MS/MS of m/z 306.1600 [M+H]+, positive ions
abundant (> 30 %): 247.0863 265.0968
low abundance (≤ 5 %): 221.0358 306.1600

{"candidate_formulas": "C19H19N3O (-0.3 ppm), C9H17F2N9O (+1.0 ppm), C11H23N5O3S (+1.8 ppm), C16H20FN3O2 (-4.0 ppm), C7H22F2N7O2P (-4.4 ppm); 11 CHNOPSFCl formulas within 5 ppm", "formula": "C19H19N3O", "smiles": "CCN(C)C(=O)c1cc(-c2ccccc2)n(-c2ccccc2)n1", "instrument": "Orbitrap ID-X", "collision_energy": "NCE 30"}
